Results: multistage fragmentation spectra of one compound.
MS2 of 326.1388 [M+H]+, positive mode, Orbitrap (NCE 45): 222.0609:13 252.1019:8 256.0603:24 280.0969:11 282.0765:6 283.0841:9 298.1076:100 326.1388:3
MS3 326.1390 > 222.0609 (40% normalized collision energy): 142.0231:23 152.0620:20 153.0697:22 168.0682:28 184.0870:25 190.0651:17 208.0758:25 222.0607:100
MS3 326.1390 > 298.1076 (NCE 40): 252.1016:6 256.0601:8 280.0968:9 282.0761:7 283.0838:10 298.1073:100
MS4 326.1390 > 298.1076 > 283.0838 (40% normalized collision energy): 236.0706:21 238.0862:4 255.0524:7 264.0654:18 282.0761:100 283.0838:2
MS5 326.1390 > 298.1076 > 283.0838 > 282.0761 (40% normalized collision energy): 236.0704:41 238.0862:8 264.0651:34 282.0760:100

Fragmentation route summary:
C19H20NO4+ -(C2H4)-> C17H16NO4+ -(CH3)-> C16H13NO4+ -(H)-> C16H12NO4+
formula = C19H19NO4
smiles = CCOC(=O)c1cc2c(=O)c3cc(C(C)C)ccc3oc2nc1C
name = ethyl 7-isopropyl-2-methyl-5-oxo-5H-chromeno[2,3-b]pyridine-3-carboxylate
